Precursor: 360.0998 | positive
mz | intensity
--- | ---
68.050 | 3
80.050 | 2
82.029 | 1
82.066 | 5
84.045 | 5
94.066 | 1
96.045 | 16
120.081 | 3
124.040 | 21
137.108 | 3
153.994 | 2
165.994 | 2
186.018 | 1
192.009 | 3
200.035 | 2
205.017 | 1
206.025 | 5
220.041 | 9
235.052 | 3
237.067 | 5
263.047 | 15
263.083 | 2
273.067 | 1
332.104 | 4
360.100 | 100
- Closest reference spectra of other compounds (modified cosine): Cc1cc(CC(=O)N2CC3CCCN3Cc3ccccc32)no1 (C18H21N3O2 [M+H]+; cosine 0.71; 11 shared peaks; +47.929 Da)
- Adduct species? [M+H]+
- Determine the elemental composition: C15H16F3N3O2S
- Which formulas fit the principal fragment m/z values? 263.047 C10H10F3N2OS+; 237.067 C9H12F3N2S+; 220.041 C9H9F3NS+; 206.025 C8H7F3NS+; 124.040 C6H6NO2+; 96.045 C5H6NO+; 84.045 C4H6NO+; 82.066 C5H8N+
- Loss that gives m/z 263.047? C5H7NO
- Record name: 1-(2,4-dimethyl-1,3-oxazole-5-carbonyl)-4-[4-(trifluoromethyl)-1,3-thiazol-2-yl]piperidine
- Suggested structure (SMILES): Cc1nc(C)c(C(=O)N2CCC(c3nc(C(F)(F)F)cs3)CC2)o1
- Which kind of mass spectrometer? Bruker timsTOF Pro 2
- Which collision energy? stepped 20/40/60 eV
- Collision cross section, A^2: 172.6
